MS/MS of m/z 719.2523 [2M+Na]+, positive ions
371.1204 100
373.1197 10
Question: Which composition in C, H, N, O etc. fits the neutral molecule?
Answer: C18H21FN2O2S
Question: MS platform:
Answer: Bruker timsTOF Pro 2
Question: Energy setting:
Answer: 20/40/60 eV combined
Question: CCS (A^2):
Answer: 257.9
